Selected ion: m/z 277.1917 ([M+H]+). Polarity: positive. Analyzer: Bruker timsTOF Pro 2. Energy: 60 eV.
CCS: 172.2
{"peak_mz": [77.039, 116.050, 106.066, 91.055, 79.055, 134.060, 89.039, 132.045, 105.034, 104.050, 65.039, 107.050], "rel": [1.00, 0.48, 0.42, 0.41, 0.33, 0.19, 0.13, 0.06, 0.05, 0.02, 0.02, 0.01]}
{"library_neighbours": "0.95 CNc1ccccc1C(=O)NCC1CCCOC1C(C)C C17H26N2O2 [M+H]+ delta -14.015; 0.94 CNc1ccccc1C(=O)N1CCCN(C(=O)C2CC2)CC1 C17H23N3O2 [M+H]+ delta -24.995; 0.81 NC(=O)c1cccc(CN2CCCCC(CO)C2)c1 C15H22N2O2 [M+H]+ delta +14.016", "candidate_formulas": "C13H25FN2O3 (-1.8 ppm), C16H24N2O2 (+2.3 ppm), C14H29O3P (-3.6 ppm), C15H29ClO2 (-4.3 ppm), C11H25ClN6 (+5.4 ppm); 8 CHNOPSFCl formulas within 10 ppm", "formula": "C16H24N2O2", "smiles": "CNc1ccccc1C(=O)NC1CC(C)(OC)C1(C)C"}
